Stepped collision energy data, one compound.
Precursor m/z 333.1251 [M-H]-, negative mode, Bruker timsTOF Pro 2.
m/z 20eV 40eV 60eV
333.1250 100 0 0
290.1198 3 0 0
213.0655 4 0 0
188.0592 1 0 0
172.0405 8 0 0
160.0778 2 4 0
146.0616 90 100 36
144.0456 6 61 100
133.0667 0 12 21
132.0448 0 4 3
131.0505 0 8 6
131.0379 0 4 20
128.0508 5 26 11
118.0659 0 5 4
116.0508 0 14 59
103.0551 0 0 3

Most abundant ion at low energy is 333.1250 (C20H17N2O3-); at high energy it is 144.0456 (C9H6NO-).
Annotate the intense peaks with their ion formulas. 146.0616 C9H8NO-, 144.0456 C9H6NO-, 133.0667 C9H9O-, 131.0379 C8H5NO-, 128.0508 C9H6N-, 116.0508 C8H6N-
Which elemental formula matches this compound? C20H18N2O3
Output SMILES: Cc1c(CNC(=O)C2CC(=O)Nc3ccccc32)oc2ccccc12
